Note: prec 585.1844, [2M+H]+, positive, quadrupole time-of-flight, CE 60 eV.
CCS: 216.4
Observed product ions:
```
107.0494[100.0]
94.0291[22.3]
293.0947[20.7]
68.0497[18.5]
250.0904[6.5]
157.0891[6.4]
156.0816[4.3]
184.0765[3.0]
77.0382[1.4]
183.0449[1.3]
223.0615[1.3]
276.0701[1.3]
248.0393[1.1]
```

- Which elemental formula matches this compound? C14H16N2O3S
- SMILES: CCS(=O)(=O)c1ccc(CNC(=O)c2ccc[nH]2)cc1
- Substance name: N-{[4-(ethanesulfonyl)phenyl]methyl}-1H-pyrrole-2-carboxamide
